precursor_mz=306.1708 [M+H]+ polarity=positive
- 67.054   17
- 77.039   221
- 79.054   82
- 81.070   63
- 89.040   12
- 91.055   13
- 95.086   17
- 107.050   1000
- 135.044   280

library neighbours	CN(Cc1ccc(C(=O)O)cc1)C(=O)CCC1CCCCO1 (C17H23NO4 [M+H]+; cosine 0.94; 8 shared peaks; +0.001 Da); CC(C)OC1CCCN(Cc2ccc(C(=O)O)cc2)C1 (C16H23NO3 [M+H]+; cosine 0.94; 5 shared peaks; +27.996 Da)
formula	C17H23NO4
fragments	135.044 C8H7O2+; 107.050 C7H7O+; 81.070 C6H9+; 79.054 C6H7+; 77.039 C6H5+
diagnostic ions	77.039 = phenyl
groups	carboxylic acid; amide; benzene ring
name	4-{[N-methyl-3-(5-methyloxolan-2-yl)propanamido]methyl}benzoic acid
smiles	CC1CCC(CCC(=O)N(C)Cc2ccc(C(=O)O)cc2)O1
instrument	Bruker timsTOF Pro 2
collision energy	60 eV
ccs	177.3
